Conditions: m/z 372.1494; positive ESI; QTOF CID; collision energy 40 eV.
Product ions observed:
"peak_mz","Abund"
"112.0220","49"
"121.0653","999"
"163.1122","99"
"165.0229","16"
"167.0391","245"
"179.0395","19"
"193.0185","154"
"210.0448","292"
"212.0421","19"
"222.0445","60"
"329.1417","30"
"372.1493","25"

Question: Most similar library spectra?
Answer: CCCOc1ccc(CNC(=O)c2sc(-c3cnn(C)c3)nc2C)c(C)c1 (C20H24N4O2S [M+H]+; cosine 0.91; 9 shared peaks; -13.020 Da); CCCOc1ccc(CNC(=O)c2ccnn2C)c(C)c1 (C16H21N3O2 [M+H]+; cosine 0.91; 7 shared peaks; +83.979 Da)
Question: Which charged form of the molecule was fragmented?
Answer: [M+H]+
Question: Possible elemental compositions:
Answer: C18H21N5O2S (+1.4 ppm), C17H25NO6S (+5.0 ppm), C10H20ClF2N9O2 (+6.7 ppm), C13H19ClFN9O (+9.7 ppm); 82 CHNOPSFCl formulas within 10 ppm
Question: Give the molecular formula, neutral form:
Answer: C18H21N5O2S
Question: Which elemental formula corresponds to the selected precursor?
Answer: C18H22N5O2S+
Question: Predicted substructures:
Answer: amide; benzene ring; thiazole
Question: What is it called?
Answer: 4-methyl-N-[(2-methyl-4-propoxyphenyl)methyl]-2-(4H-1,2,4-triazol-3-yl)-1,3-thiazole-5-carboxamide
Question: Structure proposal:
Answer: CCCOc1ccc(CNC(=O)c2sc(-c3nnc[nH]3)nc2C)c(C)c1
